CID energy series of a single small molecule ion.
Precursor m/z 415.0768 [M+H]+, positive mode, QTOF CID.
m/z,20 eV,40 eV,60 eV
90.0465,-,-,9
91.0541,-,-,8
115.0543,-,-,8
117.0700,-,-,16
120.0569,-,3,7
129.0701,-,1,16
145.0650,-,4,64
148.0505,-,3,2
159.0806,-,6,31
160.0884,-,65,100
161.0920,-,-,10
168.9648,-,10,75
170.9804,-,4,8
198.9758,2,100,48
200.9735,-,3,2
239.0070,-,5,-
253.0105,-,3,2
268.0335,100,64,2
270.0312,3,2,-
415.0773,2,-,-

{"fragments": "268.0335 C12H15BrNO+; 198.9758 C8H8BrO+; 168.9648 C7H6Br+; 159.0806 C11H11O+; 145.0650 C10H9O+; 129.0701 C10H9+; 117.0700 C9H9+", "formula": "C19H19BrN4O2", "smiles": "COc1ccc(Br)cc1C1CCCN1Cc1nc(-c2ccccn2)no1"}
